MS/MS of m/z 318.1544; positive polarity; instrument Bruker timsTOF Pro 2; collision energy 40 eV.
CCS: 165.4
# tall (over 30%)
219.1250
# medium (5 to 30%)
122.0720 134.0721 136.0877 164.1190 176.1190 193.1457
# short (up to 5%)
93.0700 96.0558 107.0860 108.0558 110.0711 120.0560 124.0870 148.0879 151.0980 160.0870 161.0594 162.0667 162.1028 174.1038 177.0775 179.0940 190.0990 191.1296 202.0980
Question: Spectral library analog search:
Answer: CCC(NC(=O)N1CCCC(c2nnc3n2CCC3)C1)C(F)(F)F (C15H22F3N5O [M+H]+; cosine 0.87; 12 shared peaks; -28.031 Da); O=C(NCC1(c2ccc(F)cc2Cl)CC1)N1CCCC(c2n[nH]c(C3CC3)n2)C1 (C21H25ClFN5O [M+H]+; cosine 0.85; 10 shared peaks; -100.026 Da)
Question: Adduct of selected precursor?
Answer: [M+H]+
Question: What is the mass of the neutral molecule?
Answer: 317.1463
Question: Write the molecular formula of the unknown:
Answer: C13H18F3N5O
Question: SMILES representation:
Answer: C1(c2nncn2C2CC2)CCCN(C(=O)NCC(F)(F)F)C1
Question: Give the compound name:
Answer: 3-(4-cyclopropyl-4H-1,2,4-triazol-3-yl)-N-(2,2,2-trifluoroethyl)piperidine-1-carboxamide
